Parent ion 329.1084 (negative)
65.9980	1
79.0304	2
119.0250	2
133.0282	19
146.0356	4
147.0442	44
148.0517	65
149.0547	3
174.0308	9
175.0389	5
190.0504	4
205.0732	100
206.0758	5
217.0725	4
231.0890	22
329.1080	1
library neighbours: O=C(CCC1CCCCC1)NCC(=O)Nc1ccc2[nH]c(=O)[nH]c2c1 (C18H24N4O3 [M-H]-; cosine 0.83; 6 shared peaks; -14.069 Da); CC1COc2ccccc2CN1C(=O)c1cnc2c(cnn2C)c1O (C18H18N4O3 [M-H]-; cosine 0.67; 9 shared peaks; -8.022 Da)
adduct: [M-H]-
candidate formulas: C16H18N4O2S (+1.9 ppm), C13H16F2N4O4 (+5.2 ppm), C9H15FN10OS (+6.6 ppm), C9H23N4O5PS (+9.1 ppm); 67 CHNOPSFCl formulas within 10 ppm
formula: C16H18N4O2S
fragments: 231.0890 C11H11N4O2-, 205.0732 C9H9N4O2-, 148.0517 C7H6N3O-
groups: amide; pyridine; thiophene; pyrazole
smiles: CC(Cc1cccs1)N(C)C(=O)c1cnc2c(cnn2C)c1O
instrument: Bruker timsTOF Pro 2
collision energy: 40 eV
ccs: 178.0
